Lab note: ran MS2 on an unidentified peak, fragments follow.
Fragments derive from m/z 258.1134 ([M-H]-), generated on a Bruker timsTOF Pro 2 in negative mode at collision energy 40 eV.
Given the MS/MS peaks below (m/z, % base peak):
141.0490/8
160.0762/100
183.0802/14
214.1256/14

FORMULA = C15H17NO3
SMILES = O=C(O)C1CCN(C(=O)c2ccc3c(c2)CCC3)C1
